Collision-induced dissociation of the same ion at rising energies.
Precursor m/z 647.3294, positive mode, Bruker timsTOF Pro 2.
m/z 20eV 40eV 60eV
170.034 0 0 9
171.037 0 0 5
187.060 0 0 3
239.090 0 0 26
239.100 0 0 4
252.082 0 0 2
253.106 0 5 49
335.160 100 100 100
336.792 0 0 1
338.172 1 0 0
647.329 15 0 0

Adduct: [2M+Na]+
Fragments: 335.160 C16H20N6NaO+, 253.106 C12H14N4NaO+, 239.090 C11H12N4NaO+
Formula: C16H20N6O
Smiles: Cn1nccc1C1CCCCN1Cc1cc(=O)n2nccc2[nH]1
